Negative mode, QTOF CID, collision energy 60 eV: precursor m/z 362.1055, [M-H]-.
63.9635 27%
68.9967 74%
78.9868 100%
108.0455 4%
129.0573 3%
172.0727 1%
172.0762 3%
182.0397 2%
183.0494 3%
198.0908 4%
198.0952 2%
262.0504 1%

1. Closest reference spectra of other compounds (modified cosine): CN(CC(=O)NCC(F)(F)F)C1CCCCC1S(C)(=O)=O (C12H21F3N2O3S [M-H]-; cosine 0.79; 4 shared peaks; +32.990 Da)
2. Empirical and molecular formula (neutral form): C16H20F3NO3S
3. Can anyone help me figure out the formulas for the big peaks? 78.9868 CH3O2S-, 68.9967 CF3-, 63.9635 O2S-
4. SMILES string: Cc1cc(S(C)(=O)=O)cc(C(=O)NC(C)(C2CC2)C(F)(F)F)c1C
5. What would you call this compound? N-(2-cyclopropyl-1,1,1-trifluoropropan-2-yl)-5-methanesulfonyl-2,3-dimethylbenzamide
